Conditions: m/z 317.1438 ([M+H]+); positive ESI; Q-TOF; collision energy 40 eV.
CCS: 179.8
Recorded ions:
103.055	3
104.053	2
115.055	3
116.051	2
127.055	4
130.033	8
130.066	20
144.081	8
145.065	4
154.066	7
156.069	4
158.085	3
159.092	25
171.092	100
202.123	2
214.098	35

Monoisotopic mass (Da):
316.1358
State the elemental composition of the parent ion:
C16H21N4OS+
Which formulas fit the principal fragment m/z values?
214.098 C12H12N3O+; 171.092 C11H11N2+; 159.092 C10H11N2+
How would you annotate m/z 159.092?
C10H11N2+
Determine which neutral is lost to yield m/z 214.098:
C4H9NS
Which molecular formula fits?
C16H20N4OS
Total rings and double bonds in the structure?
9
Does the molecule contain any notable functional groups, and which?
urea; thioether; benzene ring; pyrazole
What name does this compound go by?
N-[(1-methyl-3-phenyl-1H-pyrazol-4-yl)methyl]thiomorpholine-4-carboxamide
What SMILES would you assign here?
Cn1cc(CNC(=O)N2CCSCC2)c(-c2ccccc2)n1
